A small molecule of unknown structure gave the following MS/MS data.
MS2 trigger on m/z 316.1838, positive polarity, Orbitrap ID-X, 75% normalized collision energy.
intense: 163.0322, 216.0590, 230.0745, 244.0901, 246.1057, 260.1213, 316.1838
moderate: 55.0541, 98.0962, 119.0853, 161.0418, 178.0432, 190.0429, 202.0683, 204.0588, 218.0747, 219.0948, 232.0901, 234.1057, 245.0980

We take [M+H]+, so the intact neutral weighs 316.1838 - 1.0073 = 315.1765 Da.
Of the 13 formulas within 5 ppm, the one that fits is C18H25N3S (-1.3 ppm, RDBE 8).
Main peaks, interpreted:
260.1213 C14H18N3S+, loss of C4H8
246.1057 C13H16N3S+, loss of C5H10
244.0901 C13H14N3S+, loss of C5H12
230.0745 C12H12N3S+, loss of C6H14
216.0590 C11H10N3S+, loss of C7H16
204.0588 C10H10N3S+, loss of C8H16
202.0683 C12H12NS+, loss of C6H14N2
163.0322 C8H7N2S+, loss of C10H19N
55.0541 C4H7+, loss of C14H19N3S
Annotated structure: 7-ethyl-4-(4-methylpiperidin-1-yl)-5,6,7,8-tetrahydro[1]benzothieno[2,3-d]pyrimidine (C18H25N3S), CCC1CCc2c(sc3ncnc(N4CCC(C)CC4)c23)C1
